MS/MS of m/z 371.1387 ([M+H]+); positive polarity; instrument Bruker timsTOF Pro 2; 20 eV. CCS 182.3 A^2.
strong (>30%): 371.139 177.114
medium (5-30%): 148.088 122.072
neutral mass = 370.1309
formula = C18H19ClN6O
groups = tertiary amine, benzene ring, piperazine, aryl chloride
smiles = Clc1ccc(-c2noc(CCN3CCN(c4cccnn4)CC3)n2)cc1
